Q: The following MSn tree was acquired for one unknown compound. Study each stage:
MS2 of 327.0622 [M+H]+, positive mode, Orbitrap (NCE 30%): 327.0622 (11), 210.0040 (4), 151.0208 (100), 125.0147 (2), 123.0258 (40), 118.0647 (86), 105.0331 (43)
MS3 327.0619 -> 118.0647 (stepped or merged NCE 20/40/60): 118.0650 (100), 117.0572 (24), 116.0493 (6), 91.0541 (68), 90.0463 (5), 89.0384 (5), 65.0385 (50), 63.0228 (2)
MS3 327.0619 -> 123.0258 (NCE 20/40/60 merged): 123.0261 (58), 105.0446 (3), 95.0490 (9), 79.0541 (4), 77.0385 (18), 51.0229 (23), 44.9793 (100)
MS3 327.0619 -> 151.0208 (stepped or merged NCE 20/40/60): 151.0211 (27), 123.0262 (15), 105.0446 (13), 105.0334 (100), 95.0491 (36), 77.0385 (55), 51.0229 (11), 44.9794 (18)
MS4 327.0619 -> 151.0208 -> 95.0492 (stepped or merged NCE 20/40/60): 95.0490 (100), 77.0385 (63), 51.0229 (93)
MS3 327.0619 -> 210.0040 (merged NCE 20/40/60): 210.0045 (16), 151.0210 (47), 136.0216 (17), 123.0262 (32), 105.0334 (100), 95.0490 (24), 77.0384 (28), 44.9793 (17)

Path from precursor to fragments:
C17H15N2OS2+ -(C10H8N2OS)-> C7H7S+
C17H15N2OS2+ -(C9H8N2S)-> C8H7OS+ -(C2S)-> C6H7O+
What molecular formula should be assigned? C17H14N2OS2
Give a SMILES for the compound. Cc1ccccc1-c1nsc(SCC(=O)c2ccccc2)n1
